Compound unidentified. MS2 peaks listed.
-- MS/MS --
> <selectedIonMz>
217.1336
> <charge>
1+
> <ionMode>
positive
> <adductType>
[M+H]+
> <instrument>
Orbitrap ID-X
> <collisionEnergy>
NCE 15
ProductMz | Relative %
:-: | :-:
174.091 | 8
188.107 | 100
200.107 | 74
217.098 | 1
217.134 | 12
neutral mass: 216.1263
precursor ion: C13H17N2O+
fragments: 200.107 C13H14NO+, 188.107 C12H14NO+, 174.091 C11H12NO+
neutral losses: H3N (ammonia) to 200.107
formula: C13H16N2O
class: Harmala alkaloids
name: Tetrahydroharmine
smiles: C1CNC(C)c2[nH]c3cc(OC)ccc3c21
main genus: Banisteriopsis
